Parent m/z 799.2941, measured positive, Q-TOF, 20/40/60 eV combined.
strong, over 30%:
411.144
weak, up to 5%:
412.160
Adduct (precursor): [2M+Na]+. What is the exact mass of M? 388.1535. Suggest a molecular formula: C22H20N4O3. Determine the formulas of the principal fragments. 411.144 C22H20N4NaO3+.
